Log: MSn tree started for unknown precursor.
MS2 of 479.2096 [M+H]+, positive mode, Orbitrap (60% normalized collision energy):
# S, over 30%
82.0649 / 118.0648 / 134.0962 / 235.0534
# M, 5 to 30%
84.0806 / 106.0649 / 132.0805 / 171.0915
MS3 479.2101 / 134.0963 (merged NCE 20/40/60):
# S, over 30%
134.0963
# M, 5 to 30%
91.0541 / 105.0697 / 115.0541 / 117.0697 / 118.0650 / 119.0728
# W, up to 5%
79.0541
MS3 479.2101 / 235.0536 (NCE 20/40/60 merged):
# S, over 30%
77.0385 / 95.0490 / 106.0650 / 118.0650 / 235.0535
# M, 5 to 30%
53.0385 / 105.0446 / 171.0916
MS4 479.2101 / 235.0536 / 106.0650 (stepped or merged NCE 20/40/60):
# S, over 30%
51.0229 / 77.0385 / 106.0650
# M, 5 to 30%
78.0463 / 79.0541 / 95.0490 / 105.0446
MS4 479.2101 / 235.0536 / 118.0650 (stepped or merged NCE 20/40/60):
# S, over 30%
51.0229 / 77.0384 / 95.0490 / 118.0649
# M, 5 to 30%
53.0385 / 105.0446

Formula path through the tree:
C26H31N4O3S+, minus C17H19N3O3S gives C9H12N+
C26H31N4O3S+, minus C15H20N2O gives C11H11N2O2S+, minus C4H3NO2S gives C7H8N+
C26H31N4O3S+, minus C15H20N2O gives C11H11N2O2S+, minus C3H3NO2S gives C8H8N+
- State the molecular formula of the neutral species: C26H30N4O3S
- Elucidated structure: Cc1nn(-c2ccccc2)c(C)c1S(=O)(=O)N1CCC(C(=O)N2CCc3ccccc3C2)CC1
- Which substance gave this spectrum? 2-{1-[(3,5-DIMETHYL-1-PHENYL-1H-PYRAZOL-4-YL)SULFONYL]PIPERIDINE-4-CARBONYL}-1,2,3,4-TETRAHYDROISOQUINOLINE
